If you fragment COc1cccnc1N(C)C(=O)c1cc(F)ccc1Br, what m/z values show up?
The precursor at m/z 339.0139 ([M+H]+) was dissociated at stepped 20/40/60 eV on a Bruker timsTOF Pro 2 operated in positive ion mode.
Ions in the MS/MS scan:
above 30% of base peak at m/z 200.936 [C7H3BrFO+], 213.967 [C8H6BrFN+], 172.940 [C6H3BrF+].
5-30% at m/z 339.014 [C14H13BrFN2O2+], 94.022 [C6H3F+].
below 5% at m/z 198.943 [C7H3BrFN+], 135.048 [C8H6FN+], 186.956.
Ion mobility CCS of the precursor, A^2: 161.8
